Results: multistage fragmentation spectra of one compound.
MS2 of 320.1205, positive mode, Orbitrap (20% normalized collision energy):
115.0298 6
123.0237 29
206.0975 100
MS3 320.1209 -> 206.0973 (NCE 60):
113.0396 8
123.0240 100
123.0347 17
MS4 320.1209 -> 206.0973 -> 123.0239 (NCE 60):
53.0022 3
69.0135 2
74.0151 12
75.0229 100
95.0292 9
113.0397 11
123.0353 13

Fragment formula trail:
C16H16F2N3O2+ -(C4H3FN2O)-> C12H13FNO+ -(C5H9N)-> C7H4FO+
{"adduct": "[M+H]+", "formula": "C16H15F2N3O2", "smiles": "O=C(c1ccccc1F)N1CCC(Oc2ncc(F)cn2)CC1"}
